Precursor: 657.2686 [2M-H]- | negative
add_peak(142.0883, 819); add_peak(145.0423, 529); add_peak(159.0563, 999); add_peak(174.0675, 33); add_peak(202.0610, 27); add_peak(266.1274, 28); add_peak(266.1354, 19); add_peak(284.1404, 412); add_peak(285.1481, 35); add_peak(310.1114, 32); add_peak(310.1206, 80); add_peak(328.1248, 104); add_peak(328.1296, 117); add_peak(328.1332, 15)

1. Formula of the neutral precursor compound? C17H19N3O4
2. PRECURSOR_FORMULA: C34H37N6O8-
3. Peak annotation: 328.1296 C17H18N3O4-, 310.1206 C17H16N3O3-, 284.1404 C16H18N3O2-, 174.0675 C9H8N3O-, 159.0563 C9H7N2O-, 145.0423 C8H5N2O-, 142.0883 C7H12NO2-
4. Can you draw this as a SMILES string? O=C(Cn1cnc2ccccc2c1=O)NC1(C(=O)O)CCCCC1
5. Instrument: Bruker timsTOF Pro 2
6. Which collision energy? 60 eV
7. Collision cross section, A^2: 253.1
